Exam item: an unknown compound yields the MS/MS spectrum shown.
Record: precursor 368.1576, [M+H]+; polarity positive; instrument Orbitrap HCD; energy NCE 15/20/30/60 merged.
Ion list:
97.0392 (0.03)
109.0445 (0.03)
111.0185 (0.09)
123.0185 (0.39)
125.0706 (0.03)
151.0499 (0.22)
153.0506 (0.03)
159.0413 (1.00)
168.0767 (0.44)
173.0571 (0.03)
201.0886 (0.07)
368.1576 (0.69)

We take [M+H]+, so the intact neutral weighs 368.1576 - 1.0073 = 367.1503 Da.
Mass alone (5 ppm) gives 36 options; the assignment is C18H20F3N3O2, error -1.2 ppm, RDBE 9.
Main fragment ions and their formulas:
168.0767 C7H10N3O2+, loss of C11H11F3
159.0413 C8H6F3+, loss of C10H15N3O2
151.0499 C7H7N2O2+, loss of C11H14F3N
123.0185 C5H3N2O2+, loss of C13H18F3N
111.0185 C4H3N2O2+, loss of C14H18F3N
These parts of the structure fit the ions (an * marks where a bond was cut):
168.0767 *NC(=O)c1cnn2c1OCCC2
159.0413 *C(*)c1cccc(C(F)(F)F)c1
151.0499 *C(=O)c1cnn2c1OCCC2
The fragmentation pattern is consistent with n1cc(C(=O)NC(c2cccc(C(F)(F)F)c2)C(C)C)c2n1CCCO2, formula C18H20F3N3O2.
